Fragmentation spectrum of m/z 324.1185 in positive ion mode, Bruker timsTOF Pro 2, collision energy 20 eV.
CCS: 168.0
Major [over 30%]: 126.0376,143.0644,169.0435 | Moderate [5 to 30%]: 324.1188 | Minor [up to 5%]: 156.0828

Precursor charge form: [M+H]+
Determine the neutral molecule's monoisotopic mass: 323.1104
What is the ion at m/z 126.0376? C6H8NS+
Loss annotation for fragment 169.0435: C8H10FNO
Composition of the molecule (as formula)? C15H18FN3O2S
Contained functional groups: urea, benzene ring, thiazole, aryl fluoride
What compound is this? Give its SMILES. Cc1nc(CNC(=O)NCCOc2cccc(F)c2)sc1C
What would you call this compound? 3-[(4,5-dimethyl-1,3-thiazol-2-yl)methyl]-1-[2-(3-fluorophenoxy)ethyl]urea
